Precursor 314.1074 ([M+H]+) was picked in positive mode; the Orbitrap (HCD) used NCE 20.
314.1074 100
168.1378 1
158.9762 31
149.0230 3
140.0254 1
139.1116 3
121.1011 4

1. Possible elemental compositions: C16H21Cl2NO (+0.3 ppm), C10H19NO10 (-2.5 ppm), C13H20N3O2PS (-4.0 ppm); 21 CHNOPSFCl formulas within 5 ppm
2. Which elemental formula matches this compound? C16H21Cl2NO
3. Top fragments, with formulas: 158.9762 C7H5Cl2+, 139.1116 C9H15O+, 121.1011 C9H13+
4. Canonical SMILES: O=C(CCC1CCCCC1)NCc1ccc(Cl)c(Cl)c1
